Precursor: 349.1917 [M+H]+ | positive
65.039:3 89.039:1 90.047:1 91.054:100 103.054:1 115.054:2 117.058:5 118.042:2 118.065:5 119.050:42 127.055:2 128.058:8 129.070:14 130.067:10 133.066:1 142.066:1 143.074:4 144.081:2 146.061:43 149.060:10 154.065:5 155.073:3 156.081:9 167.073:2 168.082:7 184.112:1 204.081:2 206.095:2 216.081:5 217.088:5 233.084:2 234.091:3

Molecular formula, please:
C22H24N2O2
Annotate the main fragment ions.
146.061 C9H8NO+, 119.050 C8H7O+, 91.054 C7H7+
Are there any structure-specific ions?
91.054 = benzyl/tropylium
Which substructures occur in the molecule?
amide, methoxy, benzene ring, indole, piperidine
Report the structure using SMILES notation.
COCc1ccccc1C(=O)N1CCC(c2cc3ccccc3[nH]2)CC1
MS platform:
Bruker timsTOF Pro 2
Collision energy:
60 eV
Collision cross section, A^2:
184.3
